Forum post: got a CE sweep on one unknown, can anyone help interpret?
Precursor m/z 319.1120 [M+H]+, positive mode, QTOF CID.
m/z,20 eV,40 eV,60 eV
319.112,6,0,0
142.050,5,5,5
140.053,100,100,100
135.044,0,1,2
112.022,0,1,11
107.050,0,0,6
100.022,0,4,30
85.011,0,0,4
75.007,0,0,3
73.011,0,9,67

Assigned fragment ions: 140.053 C7H10NS+, 100.022 C4H6NS+. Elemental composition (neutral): C16H18N2O3S. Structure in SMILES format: Cc1cnc(C(C)(C)NC(=O)Cc2ccc(C(=O)O)cc2)s1.
